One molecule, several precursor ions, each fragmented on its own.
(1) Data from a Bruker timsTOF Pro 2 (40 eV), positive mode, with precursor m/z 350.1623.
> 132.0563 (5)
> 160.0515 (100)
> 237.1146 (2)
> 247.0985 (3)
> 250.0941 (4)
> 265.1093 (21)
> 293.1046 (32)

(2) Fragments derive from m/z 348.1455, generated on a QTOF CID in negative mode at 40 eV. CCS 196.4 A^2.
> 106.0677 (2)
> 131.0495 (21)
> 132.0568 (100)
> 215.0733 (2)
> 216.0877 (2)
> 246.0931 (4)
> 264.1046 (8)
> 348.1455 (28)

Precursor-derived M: 349.1550 from 350.1623 as [M+H]+; 349.1528 from 348.1455 as [M-H]-.
formula: C19H19N5O2
fragments: from the [M+H]+ precursor, 293.1046 C16H13N4O2+; 265.1093 C15H13N4O+; 160.0515 C8H6N3O+; 132.0563 C7H6N3+
smiles: Cc1nc2cc(C(=O)Nc3cc(C(=O)NC4CC4)ccc3C)cnc2[nH]1
